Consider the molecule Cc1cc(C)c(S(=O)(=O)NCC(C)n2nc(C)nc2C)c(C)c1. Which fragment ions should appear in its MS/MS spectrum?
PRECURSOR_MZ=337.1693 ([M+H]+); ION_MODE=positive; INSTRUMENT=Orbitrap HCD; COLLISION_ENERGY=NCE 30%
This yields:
{"mz": [98.0712, 119.0855, 137.0961, 147.0917, 183.0476, 217.0758, 240.1056, 337.1697],
 "height": [100.0, 14.4, 25.9, 29.6, 28.2, 5.8, 13.4, 30.4],
 "ann": ["C4H8N3+", "C9H11+", "", "", "C9H11O2S+", "", "C12H18NO2S+", "C16H25N4O2S+"]}
